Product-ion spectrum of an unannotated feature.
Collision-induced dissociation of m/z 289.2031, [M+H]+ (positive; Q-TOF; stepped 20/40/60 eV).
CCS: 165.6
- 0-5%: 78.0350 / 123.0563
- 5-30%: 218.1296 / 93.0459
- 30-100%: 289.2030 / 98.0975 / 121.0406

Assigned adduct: [M+H]+. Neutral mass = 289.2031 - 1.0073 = 288.1958 Da.
Candidate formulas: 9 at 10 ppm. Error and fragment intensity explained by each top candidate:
C16H24N4O +2.8 ppm, 100%
C14H29N2O2P -2.9 ppm, 67%
C15H29ClN2O -3.5 ppm, 56%
C9H21FN10 +8.2 ppm, 70%
A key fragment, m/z 121.0406, matches C6H5N2O+ derived from C16H24N4O and has no counterpart in C9H21FN10.
Note: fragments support C16H24N4O best. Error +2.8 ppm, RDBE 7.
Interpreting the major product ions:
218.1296 C12H16N3O+, loss of pyrrolidine (C4H9N)
121.0406 C6H5N2O+, loss of C10H20N2
98.0975 C6H12N+, loss of C10H13N3O
93.0459 C5H5N2+, loss of C11H20N2O
Give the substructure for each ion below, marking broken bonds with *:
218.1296 *C1CCCN(C(=O)c2cnccc2N)CC1
121.0406 *C(=O)c1cnccc1N
93.0459 *c1cnccc1N
Identified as Nc1ccncc1C(=O)N1CCCC(N2CCCC2)CC1 (molecular formula C16H24N4O).
